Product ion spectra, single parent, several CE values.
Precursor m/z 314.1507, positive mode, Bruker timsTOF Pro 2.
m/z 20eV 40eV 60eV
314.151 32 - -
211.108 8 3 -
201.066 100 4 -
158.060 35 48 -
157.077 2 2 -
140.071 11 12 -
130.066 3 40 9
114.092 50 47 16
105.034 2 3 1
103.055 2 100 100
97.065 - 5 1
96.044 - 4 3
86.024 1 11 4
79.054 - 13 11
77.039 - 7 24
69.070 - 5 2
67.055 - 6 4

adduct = [M+H]+
fragments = 201.066 C11H9N2O2+, 158.060 C10H8NO+, 140.071 C7H10NO2+, 130.066 C9H8N+, 114.092 C6H12NO+, 79.054 C6H7+, 77.039 C6H5+
formula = C17H19N3O3
smiles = O=C(NCc1coc(-c2ccccc2)n1)N1C2CCC1COC2
